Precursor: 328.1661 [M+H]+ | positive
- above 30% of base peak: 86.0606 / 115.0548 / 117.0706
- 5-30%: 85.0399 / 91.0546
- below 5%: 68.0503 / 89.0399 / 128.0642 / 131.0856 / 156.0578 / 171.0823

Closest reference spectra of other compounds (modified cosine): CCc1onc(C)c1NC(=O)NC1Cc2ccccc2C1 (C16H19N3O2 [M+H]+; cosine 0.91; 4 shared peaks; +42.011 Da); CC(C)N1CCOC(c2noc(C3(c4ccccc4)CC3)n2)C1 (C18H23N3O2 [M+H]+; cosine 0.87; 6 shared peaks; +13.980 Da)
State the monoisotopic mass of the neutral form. 327.1583
Empirical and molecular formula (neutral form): C18H21N3O3
Main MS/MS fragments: 117.0706 C9H9+; 115.0548 C9H7+; 91.0546 C7H7+; 86.0606 C4H8NO+; 85.0399 C3H5N2O+
What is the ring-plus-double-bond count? 10
Please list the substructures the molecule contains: amide; benzene ring; morpholine
Can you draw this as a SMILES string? Cc1nnc(C2COCCN2C(=O)CCC=Cc2ccccc2)o1
What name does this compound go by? 1-[3-(5-methyl-1,3,4-oxadiazol-2-yl)morpholin-4-yl]-5-phenylpent-4-en-1-one
MS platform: Bruker timsTOF Pro 2
Energy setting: 60 eV
CCS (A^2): 174.2
